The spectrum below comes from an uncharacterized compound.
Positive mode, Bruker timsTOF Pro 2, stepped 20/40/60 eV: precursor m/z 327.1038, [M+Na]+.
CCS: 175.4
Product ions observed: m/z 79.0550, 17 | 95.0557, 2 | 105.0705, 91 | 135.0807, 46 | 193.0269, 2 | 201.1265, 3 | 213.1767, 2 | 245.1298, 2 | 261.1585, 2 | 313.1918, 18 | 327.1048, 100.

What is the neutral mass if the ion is [M+Na]+? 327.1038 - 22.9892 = 304.1146 Da.
Formula: C17H20O3S, +4.2 ppm, RDBE 8 (one of 43 candidates at 10 ppm).
Candidate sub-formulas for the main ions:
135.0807 C9H11O+, loss of C8H9NaO2S
105.0705 C8H9+, loss of C9H11NaO3S
79.0550 C6H7+, loss of C11H13NaO3S
Rough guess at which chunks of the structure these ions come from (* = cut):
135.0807 *Cc1cc(C)ccc1OC
105.0705 *CCc1ccccc1
79.0550 *c1ccccc1
This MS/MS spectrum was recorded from COc1ccc(C)cc1CS(=O)(=O)CCc1ccccc1, which has the formula C17H20O3S.
